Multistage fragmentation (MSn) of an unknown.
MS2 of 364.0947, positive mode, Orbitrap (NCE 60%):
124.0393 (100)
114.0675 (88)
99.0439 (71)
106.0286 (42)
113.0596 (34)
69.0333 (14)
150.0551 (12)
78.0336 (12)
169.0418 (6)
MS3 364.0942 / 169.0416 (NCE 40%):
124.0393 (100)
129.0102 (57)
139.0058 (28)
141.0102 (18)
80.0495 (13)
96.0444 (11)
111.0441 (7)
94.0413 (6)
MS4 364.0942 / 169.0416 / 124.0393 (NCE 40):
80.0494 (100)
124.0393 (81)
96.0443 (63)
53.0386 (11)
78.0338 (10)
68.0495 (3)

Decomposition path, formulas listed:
C18H19ClNO5+, minus C9H9NO4 gives C9H10ClO+
Question: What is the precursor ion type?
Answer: [M+H]+
Question: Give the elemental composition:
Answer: C18H18ClNO5
Question: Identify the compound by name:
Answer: Etofibrate
Question: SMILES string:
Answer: CC(C)(Oc1ccc(Cl)cc1)C(=O)OCCOC(=O)c1cccnc1
